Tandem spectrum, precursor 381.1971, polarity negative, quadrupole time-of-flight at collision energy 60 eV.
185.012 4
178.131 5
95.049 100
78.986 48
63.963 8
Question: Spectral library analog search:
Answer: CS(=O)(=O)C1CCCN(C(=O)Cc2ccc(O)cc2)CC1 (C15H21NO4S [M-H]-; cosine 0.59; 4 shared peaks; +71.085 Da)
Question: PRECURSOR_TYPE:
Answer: [M-H]-
Question: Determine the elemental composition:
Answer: C18H30N4O3S
Question: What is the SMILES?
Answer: Cc1cc(NC(=O)NC2CCCCC2S(C)(=O)=O)nn1C1CCCCC1
